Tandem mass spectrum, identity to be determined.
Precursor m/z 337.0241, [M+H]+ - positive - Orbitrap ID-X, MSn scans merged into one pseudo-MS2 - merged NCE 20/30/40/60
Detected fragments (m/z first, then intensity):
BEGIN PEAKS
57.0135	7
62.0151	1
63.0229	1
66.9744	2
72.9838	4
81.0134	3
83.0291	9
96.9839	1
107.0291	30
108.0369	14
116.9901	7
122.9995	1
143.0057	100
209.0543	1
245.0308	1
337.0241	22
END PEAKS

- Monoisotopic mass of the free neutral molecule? 336.0169
- PRECURSOR_FORMULA: C12H15ClFN2O2S2+
- Top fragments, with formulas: 143.0057 C7H5ClF+; 108.0369 C7H5F+; 107.0291 C7H4F+
- m/z 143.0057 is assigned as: C7H5ClF+
- Which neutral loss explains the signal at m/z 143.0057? C5H10N2O2S2
- what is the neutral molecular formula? C12H14ClFN2O2S2
- Double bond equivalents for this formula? 6
- Substructure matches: sulfonamide; thioether; benzene ring; aryl fluoride; aryl chloride
- Tentative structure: C(SC1=NCCN1S(=O)(=O)CC)c1c(F)cccc1Cl
